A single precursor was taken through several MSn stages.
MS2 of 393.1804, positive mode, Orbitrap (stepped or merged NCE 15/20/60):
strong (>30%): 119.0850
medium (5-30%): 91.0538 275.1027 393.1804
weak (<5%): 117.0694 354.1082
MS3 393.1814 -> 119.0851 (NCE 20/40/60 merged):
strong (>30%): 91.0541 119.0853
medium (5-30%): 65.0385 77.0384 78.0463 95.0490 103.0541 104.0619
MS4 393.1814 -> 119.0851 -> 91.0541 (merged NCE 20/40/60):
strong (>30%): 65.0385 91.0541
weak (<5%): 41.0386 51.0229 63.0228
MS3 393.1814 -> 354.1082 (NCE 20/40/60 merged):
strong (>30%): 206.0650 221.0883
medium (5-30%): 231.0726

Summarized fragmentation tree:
C23H25N2O4+ -(C14H14N2O4)-> C9H11+ -(C2H4)-> C7H7+
1. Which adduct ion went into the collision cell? [M+H]+
2. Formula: C23H24N2O4
3. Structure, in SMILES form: CCOC(=O)c1nn(-c2ccccc2C)c(=O)cc1OCc1cc(C)ccc1C
